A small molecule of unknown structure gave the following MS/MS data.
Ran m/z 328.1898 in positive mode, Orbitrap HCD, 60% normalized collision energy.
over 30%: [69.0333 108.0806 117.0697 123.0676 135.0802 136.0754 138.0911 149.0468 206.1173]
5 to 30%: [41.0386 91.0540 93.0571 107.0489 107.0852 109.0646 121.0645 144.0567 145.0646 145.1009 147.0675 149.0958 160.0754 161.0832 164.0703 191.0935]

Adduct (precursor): [M+H]+. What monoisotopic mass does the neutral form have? 327.1834. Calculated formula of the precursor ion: C20H26NO3+. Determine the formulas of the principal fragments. 149.0468 C8H7NO2+, 138.0911 C8H12NO+, 136.0754 C8H10NO+, 135.0802 C9H11O+, 123.0676 C7H9NO+, 117.0697 C9H9+, 108.0806 C7H10N+, 69.0333 C4H5O+. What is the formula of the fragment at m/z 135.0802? C9H11O+. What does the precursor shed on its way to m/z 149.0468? C12H19O. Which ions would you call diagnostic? 107.0489 = hydroxybenzyl. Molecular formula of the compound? C20H25NO3. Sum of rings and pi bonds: 9. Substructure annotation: amide, methoxy, benzene ring. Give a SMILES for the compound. CCc1ccc(OCCCC(=O)Nc2cc(C)ccc2OC)cc1. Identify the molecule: 4-(4-ethylphenoxy)-N-(2-methoxy-5-methylphenyl)butanamide.
